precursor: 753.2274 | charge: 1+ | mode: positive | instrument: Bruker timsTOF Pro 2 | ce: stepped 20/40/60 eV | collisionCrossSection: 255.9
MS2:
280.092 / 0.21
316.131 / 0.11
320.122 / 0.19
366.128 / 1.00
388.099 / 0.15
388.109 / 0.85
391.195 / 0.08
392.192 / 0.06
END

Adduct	[2M+Na]+
Neutral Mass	365.1187
Formula	C17H17F2N3O4
